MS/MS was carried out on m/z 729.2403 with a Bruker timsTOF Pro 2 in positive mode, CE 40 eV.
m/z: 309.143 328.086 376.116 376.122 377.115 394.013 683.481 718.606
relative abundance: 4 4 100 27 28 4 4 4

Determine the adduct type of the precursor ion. [2M+Na]+
Give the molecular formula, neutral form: C20H19NO5
What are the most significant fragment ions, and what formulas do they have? 376.116 C20H19NNaO5+
